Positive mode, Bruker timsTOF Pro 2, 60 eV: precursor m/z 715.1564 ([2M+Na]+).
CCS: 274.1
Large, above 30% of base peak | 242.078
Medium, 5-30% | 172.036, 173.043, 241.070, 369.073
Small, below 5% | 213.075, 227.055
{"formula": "C16H15ClN4O3", "precursor_ion": "C32H30Cl2N8NaO6+", "fragments": "173.043 C6H6N4NaO+", "name": "2-(4-chlorophenoxy)-N-[5-(furan-3-yl)-4H-1,2,4-triazol-3-yl]-2-methylpropanamide", "smiles": "CC(C)(Oc1ccc(Cl)cc1)C(=O)Nc1nnc(-c2ccoc2)[nH]1"}
